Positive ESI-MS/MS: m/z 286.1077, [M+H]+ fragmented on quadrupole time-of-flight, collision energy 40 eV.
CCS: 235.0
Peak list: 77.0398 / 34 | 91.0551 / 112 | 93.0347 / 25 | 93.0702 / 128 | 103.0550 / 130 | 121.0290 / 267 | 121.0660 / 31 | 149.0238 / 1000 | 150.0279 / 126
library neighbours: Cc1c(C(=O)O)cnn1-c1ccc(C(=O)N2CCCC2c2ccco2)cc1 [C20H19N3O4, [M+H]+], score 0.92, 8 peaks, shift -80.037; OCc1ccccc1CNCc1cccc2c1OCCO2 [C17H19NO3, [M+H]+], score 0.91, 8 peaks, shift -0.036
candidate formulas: C7H17FN5O4P (+0.7 ppm), C16H15NO4 (+1.1 ppm), C14H20FNS2 (-5.9 ppm), C14H12FN5O (-7.6 ppm); 32 CHNOPSFCl formulas within 10 ppm
formula: C16H15NO4
smiles: O=C(O)c1ccc(C(=O)N2CCCC2c2ccco2)cc1
name: 4-[2-(furan-2-yl)pyrrolidine-1-carbonyl]benzoic acid
